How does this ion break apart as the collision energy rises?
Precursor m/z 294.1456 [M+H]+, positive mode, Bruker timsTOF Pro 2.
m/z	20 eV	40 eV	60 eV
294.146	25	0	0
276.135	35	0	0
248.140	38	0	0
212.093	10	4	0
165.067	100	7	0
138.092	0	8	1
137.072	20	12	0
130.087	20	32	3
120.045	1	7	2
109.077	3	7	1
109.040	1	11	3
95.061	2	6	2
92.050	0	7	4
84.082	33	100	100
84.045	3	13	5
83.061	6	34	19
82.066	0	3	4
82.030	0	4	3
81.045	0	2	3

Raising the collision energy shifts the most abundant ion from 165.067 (C8H9N2O2+) to 84.082 (C5H10N+).
FRAGMENTS	276.135 C14H18N3O3+, 248.140 C13H18N3O2+, 165.067 C8H9N2O2+, 137.072 C7H9N2O+, 130.087 C6H12NO2+, 109.040 C5H5N2O+, 84.082 C5H10N+, 84.045 C4H6NO+
FORMULA	C14H19N3O4
SMILES	O=C(O)C1CCCCN1C(=O)CCc1nc(C2CC2)no1
